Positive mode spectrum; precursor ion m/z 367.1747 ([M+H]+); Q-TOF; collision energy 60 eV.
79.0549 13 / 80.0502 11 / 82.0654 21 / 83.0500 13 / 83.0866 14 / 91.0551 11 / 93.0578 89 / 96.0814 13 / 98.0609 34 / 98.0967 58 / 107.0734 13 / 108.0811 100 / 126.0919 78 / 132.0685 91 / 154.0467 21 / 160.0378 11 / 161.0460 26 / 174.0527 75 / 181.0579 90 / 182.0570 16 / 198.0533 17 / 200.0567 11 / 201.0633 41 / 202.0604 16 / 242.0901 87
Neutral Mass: 366.1667
Formula: C18H21F3N4O
Smiles: c1(-n2nc(C)cc2NC(=O)C2CCNC(C)C2)cccc(C(F)(F)F)c1
